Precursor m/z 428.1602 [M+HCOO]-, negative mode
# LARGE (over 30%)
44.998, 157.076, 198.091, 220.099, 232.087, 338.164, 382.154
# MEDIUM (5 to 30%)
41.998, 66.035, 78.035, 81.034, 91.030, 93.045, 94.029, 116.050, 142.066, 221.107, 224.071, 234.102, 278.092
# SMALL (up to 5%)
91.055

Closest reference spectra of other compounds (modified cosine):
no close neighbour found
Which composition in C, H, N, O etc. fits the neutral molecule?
C24H21N3O2
What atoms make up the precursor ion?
C25H22N3O4-
Which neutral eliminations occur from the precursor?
CH2O2 (formic acid from the adduct) to 382.154
RDB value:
16
Structure, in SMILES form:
Cc1cc(NC(=O)c2cccn(Cc3ccccc3C)c2=O)c2ccccc2n1
Instrument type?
Orbitrap ID-X, MSn scans merged into one pseudo-MS2
Which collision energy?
merged NCE 15/20/40/60
